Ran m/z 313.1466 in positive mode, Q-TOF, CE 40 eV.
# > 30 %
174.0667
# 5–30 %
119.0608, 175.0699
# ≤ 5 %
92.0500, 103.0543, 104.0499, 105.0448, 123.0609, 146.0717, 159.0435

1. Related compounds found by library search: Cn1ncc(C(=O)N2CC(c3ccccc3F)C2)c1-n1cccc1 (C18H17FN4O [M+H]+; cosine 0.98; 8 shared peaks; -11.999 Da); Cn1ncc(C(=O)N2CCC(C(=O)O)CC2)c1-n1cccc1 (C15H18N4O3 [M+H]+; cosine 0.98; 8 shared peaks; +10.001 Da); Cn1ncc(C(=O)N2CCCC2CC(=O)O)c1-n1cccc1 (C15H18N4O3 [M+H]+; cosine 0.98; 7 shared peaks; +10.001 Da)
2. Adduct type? [M+H]+
3. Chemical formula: C17H17FN4O
4. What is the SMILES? Cn1ncc(C(=O)NCCc2ccccc2F)c1-n1cccc1
